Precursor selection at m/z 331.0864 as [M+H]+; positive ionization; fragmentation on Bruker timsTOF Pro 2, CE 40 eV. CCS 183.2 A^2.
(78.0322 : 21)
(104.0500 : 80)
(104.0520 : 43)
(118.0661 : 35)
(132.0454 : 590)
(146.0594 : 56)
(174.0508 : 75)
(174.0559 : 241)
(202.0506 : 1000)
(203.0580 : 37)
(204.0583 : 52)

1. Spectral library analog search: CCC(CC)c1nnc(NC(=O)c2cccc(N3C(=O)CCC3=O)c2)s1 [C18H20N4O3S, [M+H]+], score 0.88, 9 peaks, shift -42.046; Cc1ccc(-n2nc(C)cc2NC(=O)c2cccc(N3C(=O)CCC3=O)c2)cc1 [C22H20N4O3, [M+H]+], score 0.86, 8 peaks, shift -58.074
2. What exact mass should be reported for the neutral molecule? 330.0787
3. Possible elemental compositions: C9H13F3N4O6 (+1.2 ppm), C15H14N4O3S (+1.4 ppm), C9H17Cl2FN6O2 (+5.2 ppm), C15H11FN4O4 (+8.2 ppm); 84 CHNOPSFCl formulas within 10 ppm
4. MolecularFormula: C15H14N4O3S
5. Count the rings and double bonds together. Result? 11
6. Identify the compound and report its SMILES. CCc1nnc(NC(=O)c2cccc(N3C(=O)CCC3=O)c2)s1
